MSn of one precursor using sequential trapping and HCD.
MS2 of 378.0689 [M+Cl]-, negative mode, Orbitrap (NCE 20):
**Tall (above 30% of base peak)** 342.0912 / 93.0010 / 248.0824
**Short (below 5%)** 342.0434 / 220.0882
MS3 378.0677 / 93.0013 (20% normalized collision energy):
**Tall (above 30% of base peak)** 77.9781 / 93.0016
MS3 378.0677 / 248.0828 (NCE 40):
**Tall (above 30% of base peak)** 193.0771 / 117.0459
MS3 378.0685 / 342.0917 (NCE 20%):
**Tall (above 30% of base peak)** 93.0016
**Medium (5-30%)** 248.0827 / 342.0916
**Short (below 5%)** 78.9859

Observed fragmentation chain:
C17H17ClN3O3S-, minus C15H12ClN3O gives C2H5O2S-
C17H17ClN3O3S-, minus C2H7ClO2S gives C15H10N3O-
C17H17ClN3O3S-, minus ClH gives C17H16N3O3S-
Chemical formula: C17H17N3O3S. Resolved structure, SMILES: CS(=O)(=O)CC(=O)NCc1ccc(-n2cnc3ccccc32)cc1.
